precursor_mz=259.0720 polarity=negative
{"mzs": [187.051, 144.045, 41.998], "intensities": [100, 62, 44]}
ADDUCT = [M-H]-
FORMULA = C13H12N2O4
SMILES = O=C(O)CCNC(=O)c1cc2ccccc2c(=O)[nH]1
INSTRUMENT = Orbitrap ID-X
COLLISION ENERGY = 30% (normalized)
